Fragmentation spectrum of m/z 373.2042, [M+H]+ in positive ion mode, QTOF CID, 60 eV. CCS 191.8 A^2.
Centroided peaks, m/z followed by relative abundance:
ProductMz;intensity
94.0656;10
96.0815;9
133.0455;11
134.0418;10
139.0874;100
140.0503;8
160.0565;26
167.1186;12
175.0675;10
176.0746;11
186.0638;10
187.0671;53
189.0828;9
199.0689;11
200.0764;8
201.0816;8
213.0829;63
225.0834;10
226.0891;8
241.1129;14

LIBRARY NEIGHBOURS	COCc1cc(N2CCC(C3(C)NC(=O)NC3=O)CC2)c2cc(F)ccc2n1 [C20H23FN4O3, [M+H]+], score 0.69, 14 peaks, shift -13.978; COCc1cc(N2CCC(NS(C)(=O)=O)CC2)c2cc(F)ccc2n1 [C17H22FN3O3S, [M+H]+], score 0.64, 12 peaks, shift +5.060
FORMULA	C20H25FN4O2
SMILES	COCc1cc(N2CCC(N3CCCNC3=O)CC2)c2cc(F)ccc2n1
NAME	1-{1-[6-fluoro-2-(methoxymethyl)quinolin-4-yl]piperidin-4-yl}-1,3-diazinan-2-one
